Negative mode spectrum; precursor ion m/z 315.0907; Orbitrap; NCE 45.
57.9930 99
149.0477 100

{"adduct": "[M-H]-", "candidate_formulas": "C17H17ClN2O2 (+0.4 ppm), C13H15F3N4S (+3.2 ppm), C11H12N10S (+4.0 ppm); 27 CHNOPSFCl formulas within 5 ppm", "formula": "C17H17ClN2O2", "smiles": "O=C(NO)c1ccc(CN2CCCc3cc(Cl)ccc32)cc1"}
